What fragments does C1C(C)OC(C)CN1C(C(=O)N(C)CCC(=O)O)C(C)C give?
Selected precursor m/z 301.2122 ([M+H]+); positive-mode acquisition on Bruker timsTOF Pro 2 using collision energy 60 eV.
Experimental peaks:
peak_mz: [68.0500, 70.0661, 81.0578, 82.0653, 86.0973, 94.0669, 95.0860, 96.0811, 98.0968, 112.0760, 112.1130, 114.0921, 126.1287, 140.1078, 155.1312, 170.1551]
h: [7, 5, 5, 6, 8, 7, 4, 29, 7, 4, 23, 52, 4, 22, 15, 100]
